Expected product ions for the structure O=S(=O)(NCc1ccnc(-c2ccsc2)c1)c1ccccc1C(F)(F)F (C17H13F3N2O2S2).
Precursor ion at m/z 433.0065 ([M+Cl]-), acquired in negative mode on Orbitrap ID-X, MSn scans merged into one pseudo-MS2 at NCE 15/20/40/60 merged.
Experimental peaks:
63.9617:19
64.9695:69
68.9952:26 <CF3->
112.9846:11
141.0006:5
145.0259:31
160.0214:25
293.0536:15
397.0281:100 <C17H12F3N2O2S2->
